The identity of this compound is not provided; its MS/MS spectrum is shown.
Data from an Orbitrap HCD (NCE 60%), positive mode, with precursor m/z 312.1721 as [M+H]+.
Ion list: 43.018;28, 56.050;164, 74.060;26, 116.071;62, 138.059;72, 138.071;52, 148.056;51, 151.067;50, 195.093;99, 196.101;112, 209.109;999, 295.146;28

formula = C15H22FN3O3
smiles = CC(=O)N(CC(O)CN)c1ccc(N2CCOCC2)c(F)c1
name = BL6BV7F8EG
